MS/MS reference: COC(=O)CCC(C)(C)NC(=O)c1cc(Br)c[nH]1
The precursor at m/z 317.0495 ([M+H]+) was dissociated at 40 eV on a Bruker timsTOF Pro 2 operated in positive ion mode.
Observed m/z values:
**high (over 30%)** 129.0934 97.0649 [C6H9O+] 69.0697 [C5H9+]
**mid (5 to 30%)** 188.9662 [C5H6BrN2O+] 171.9417 145.9595 [C4H5BrN+] 145.9446 114.0917 [C6H12NO+] 67.0425 [C4H5N+]
**low (up to 5%)** 217.0309 217.0251 146.1169 [C7H16NO2+]
Ion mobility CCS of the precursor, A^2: 163.2
